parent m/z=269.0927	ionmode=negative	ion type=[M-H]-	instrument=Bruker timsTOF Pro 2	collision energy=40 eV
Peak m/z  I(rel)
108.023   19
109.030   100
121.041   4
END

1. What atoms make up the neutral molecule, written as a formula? C15H14N2O3
2. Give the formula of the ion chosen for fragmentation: C15H13N2O3-
3. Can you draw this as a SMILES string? O=C(NCC1COc2ccccc2O1)c1ccncc1
